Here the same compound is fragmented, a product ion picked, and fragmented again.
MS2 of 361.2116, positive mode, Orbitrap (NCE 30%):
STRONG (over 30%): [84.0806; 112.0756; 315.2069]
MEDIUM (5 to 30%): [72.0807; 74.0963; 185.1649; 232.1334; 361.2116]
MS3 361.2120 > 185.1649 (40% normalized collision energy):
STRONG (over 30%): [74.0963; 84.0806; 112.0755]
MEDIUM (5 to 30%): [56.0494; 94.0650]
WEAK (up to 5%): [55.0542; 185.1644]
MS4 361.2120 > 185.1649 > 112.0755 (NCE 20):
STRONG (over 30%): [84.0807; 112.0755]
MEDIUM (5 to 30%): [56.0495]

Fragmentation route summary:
C20H29N2O4+ -(C10H8O3)-> C10H21N2O+ -(C4H11N)-> C6H10NO+
Adduct	[M+H]+
Formula	C20H28N2O4
Smiles	CC(C)N(C)C(=O)C1CCN(C(=O)CCc2ccc(C(=O)O)cc2)CC1
